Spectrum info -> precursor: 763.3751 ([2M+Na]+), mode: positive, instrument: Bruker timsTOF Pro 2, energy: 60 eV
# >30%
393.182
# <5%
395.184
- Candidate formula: C18H30N2O4S
